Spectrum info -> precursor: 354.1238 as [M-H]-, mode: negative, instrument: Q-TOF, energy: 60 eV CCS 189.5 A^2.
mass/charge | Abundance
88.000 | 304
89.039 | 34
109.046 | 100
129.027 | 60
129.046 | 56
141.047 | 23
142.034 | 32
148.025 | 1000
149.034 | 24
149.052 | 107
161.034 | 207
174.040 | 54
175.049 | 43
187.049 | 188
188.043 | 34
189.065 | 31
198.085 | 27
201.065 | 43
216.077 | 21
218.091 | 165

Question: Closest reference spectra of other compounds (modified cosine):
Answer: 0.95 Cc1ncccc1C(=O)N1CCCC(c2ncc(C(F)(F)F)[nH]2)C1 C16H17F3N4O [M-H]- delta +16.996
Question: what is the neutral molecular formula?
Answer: C17H17F4N3O
Question: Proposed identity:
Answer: 1-(3-fluoro-4-methylbenzoyl)-3-[5-(trifluoromethyl)-1H-imidazol-2-yl]piperidine
Question: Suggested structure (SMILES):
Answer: Cc1ccc(C(=O)N2CCCC(c3ncc(C(F)(F)F)[nH]3)C2)cc1F
